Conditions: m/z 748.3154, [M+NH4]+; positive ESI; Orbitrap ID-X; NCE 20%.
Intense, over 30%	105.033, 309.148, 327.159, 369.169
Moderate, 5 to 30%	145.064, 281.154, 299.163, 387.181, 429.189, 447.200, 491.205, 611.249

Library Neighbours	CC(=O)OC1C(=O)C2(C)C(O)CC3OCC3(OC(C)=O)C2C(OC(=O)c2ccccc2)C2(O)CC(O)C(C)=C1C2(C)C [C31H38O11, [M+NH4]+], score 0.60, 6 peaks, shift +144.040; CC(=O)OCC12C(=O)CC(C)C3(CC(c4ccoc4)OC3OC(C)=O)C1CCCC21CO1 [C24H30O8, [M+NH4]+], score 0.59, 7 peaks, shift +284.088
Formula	C37H46O15
Fragments	611.249 C33H39O11+; 105.033 C7H5O+
Diagnostic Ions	105.033 = benzoyl
Class	Organic acids and derivatives / Carboxylic acids and derivatives
Np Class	Terpenoids; Diterpenoids
Groups	ester; ketone; alcohol; benzene ring
Smiles	C=C1C(OC(C)=O)C(OC(=O)c2ccccc2)C(OC(C)=O)C(C)(C)C2OC(O)(C(C)C2=O)C2(OC(C)=O)CC(C)C(OC(C)=O)C2C1OC(C)=O
Name	Kansuinin A
Main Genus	Euphorbia
